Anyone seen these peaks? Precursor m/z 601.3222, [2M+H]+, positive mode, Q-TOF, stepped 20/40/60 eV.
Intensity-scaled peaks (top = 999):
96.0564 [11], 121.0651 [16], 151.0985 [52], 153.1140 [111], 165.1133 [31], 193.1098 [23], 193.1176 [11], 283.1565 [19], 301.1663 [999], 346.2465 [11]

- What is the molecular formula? C16H20N4O2
- Give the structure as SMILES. Cc1ccc(OCC(=O)N2CCC(c3nnc[nH]3)CC2)cc1
